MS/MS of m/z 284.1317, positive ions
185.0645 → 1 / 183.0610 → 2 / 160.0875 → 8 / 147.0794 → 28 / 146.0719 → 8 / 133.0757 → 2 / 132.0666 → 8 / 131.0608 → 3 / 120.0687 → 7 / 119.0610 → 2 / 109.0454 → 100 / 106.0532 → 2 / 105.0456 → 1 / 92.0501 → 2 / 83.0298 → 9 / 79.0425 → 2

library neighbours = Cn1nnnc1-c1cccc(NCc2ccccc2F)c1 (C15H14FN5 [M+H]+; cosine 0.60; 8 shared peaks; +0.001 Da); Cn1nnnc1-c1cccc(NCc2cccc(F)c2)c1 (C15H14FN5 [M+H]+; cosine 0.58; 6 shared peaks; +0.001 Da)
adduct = [M+H]+
neutral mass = 283.1233
candidate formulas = C15H14FN5 (+3.9 ppm), C8H22N5O2PS (+4.4 ppm), C10H20F2N3O2P (-6.0 ppm), C12H18FN5S (-8.0 ppm), C10H23ClN3O2P (+9.8 ppm); 21 CHNOPSFCl formulas within 10 ppm
formula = C15H14FN5
groups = aniline nitrogen; benzene ring; aryl fluoride
smiles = Cc1nnnn1-c1cccc(NCc2ccccc2F)c1
instrument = Bruker timsTOF Pro 2
collision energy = 40 eV
